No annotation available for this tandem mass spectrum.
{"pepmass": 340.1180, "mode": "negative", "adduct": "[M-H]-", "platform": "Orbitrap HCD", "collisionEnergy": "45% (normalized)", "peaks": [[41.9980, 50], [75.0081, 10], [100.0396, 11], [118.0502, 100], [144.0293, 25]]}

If [M-H]- is correct, the neutral compound is 340.1180 + 1.0073 = 341.1253 Da.
Formula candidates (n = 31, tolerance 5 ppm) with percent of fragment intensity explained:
C13H20N5O4P 0.0 ppm, 100%
C14H19F4NO4 +0.7 ppm, 100%
C11H23N3O7S -1.2 ppm, 100%
C12H16FN7O4 +1.5 ppm, 100%
C19H19NO5 -3.1 ppm, 100%
Candidate C19H19NO5 preferred (-3.1 ppm, RDBE 11); candidates such as C13H20N5O4P achieve the same coverage only with more heteroatom kinds.
Going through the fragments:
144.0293 C5H6NO4-, loss of C14H12O
118.0502 C4H8NO3-, loss of C15H10O2
100.0396 C4H6NO2-, loss of C15H12O3
41.9980 CNO-, loss of C18H18O4; cyanate
Structural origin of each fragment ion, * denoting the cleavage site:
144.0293 *C(=O)NC(COC)C(=O)O
118.0502 *NC(COC)C(=O)O
Into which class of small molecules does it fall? Benzenoids > Fluorenes
Identified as Fmoc-O-methyl-D-Ser (C19H19NO5); SMILES: COCC(NC(=O)OCC1c2ccccc2-c2ccccc21)C(=O)O
